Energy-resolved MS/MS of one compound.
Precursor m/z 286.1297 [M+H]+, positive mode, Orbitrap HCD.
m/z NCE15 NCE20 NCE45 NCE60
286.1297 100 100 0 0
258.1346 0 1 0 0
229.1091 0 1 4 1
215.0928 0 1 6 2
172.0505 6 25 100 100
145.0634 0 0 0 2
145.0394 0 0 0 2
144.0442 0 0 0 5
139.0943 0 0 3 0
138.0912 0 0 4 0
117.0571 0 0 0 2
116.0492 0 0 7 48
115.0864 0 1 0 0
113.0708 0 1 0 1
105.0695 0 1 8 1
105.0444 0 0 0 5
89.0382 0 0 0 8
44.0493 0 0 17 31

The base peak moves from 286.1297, C14H16N5O2+, at the lowest energy to 172.0505, C9H6N3O+, at the highest.
Formula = C14H15N5O2
Smiles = O=C1CN(C(=O)c2cn[nH]c2-c2ccncc2)CCCN1
Name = 4-[3-(pyridin-4-yl)-1H-pyrazole-4-carbonyl]-1,4-diazepan-2-one
